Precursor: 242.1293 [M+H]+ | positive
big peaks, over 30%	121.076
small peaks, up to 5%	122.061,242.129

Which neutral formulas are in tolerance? C6H17ClFN7 (+0.9 ppm), C14H15N3O (+2.1 ppm), C6H19N5O3S (+4.8 ppm), C8H17F2N3O3 (-7.4 ppm); 10 CHNOPSFCl formulas within 10 ppm. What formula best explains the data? C14H15N3O. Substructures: amide; benzene ring; pyrazole. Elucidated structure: O=C(NC1CCCc2cn[nH]c21)c1ccccc1. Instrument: Bruker timsTOF Pro 2. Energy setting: 20 eV. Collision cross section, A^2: 155.9.
